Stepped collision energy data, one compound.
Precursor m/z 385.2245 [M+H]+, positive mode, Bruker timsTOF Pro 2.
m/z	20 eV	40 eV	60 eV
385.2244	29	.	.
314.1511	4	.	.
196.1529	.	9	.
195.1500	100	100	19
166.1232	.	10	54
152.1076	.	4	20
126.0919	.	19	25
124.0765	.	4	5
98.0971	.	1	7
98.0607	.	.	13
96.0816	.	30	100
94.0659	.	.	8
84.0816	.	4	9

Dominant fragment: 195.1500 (C11H19N2O+) at low energy, 96.0816 (C6H10N+) at high energy.
Question: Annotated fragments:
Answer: 195.1500 C11H19N2O+, 166.1232 C10H16NO+, 152.1076 C9H14NO+, 126.0919 C7H12NO+, 98.0607 C5H8NO+, 96.0816 C6H10N+
Question: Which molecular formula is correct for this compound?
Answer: C21H28N4O3
Question: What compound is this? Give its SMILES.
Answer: COc1cc(-c2noc(CN3CCC(C(=O)N4CCCC4)CC3)n2)ccc1C
Question: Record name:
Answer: 1-{[3-(3-methoxy-4-methylphenyl)-1,2,4-oxadiazol-5-yl]methyl}-4-(pyrrolidine-1-carbonyl)piperidine
